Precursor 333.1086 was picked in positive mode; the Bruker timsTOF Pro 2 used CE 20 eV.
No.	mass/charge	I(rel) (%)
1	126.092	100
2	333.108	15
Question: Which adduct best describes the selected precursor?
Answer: [M+H]+
Question: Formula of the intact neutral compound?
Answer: C14H18F2N2O3S
Question: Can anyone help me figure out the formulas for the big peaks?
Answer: 126.092 C7H12NO+
Question: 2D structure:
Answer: CC(CN1CCCC1=O)Nc1ccc(S(=O)(=O)C(F)F)cc1
Question: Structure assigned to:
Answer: 1-{2-[(4-difluoromethanesulfonylphenyl)amino]propyl}pyrrolidin-2-one
